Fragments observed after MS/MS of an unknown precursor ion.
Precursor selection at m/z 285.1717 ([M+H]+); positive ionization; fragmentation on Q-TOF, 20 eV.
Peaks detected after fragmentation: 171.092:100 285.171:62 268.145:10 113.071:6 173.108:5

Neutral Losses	H3N (ammonia) to 268.145
Formula	C16H20N4O
Smiles	Cn1cc(-c2cccc(CN3CCC(C(N)=O)C3)c2)cn1
Name	1-{[3-(1-methyl-1H-pyrazol-4-yl)phenyl]methyl}pyrrolidine-3-carboxamide
